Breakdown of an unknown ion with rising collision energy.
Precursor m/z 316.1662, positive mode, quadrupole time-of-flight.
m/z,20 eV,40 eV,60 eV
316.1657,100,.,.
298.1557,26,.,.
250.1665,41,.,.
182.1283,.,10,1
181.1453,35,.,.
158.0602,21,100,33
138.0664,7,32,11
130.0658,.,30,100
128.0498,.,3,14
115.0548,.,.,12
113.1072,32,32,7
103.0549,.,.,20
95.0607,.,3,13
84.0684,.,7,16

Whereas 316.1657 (C17H22N3O3+) is the most intense fragment under gentle conditions, 130.0658 (C9H8N+) prevails under harsh ones.
Q: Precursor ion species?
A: [M+H]+
Q: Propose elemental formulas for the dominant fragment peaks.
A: 298.1557 C17H20N3O2+; 158.0602 C10H8NO+; 130.0658 C9H8N+; 128.0498 C9H6N+; 113.1072 C6H13N2+; 95.0607 C5H7N2+; 84.0684 C4H8N2+
Q: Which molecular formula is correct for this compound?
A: C17H21N3O3
Q: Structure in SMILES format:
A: NC(=O)CC1(O)CCCN(Cc2cc3ccccc3[nH]c2=O)C1
